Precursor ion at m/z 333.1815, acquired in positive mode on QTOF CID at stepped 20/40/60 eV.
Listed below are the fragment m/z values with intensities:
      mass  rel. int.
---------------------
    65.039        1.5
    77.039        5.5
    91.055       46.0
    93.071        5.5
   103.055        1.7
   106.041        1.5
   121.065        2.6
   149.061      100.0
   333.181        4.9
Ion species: [M+H]+
Possible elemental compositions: C11H21F5N6 (-1.7 ppm), C18H24N2O4 (+1.9 ppm), C17H29ClO4 (-3.7 ppm), C18H24F4O (-6.3 ppm), C18H27ClF2O (+7.1 ppm); 35 CHNOPSFCl formulas within 10 ppm
Formula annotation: C18H24N2O4
Give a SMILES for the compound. N(C(=O)c1cccc(OC)c1C)C1CCC(=O)NC1C1CCCO1
